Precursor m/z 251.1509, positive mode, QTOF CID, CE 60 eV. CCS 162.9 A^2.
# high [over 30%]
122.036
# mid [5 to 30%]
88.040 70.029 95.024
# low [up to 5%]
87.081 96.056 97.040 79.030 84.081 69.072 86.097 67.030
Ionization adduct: [M+H]+. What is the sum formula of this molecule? C12H18N4O2. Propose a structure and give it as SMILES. CC1N(C(=O)Nc2ccnnc2)CCOC1(C)C.
